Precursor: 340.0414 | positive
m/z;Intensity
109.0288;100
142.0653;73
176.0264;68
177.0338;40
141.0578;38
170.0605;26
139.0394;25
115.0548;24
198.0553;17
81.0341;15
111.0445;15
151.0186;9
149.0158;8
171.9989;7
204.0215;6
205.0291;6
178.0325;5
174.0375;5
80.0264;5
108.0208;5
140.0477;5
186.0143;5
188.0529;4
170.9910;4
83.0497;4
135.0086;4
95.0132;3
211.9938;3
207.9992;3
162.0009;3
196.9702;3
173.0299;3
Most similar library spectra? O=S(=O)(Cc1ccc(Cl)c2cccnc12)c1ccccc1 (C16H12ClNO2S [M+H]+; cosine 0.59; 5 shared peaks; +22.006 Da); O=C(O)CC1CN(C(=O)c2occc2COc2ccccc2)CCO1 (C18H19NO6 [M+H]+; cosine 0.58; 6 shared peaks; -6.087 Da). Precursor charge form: [M+H]+. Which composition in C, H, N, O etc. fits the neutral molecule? C15H14ClNO4S. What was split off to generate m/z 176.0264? C5H8O4S. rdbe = 9. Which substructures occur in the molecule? ester, amide, methoxy, thioether, benzene ring, furan, aryl chloride. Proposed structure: COC(=O)Cc1occc1C(=O)Nc1ccc(SC)c(Cl)c1. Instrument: Bruker timsTOF Pro 2. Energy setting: 60 eV. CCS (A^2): 179.1.
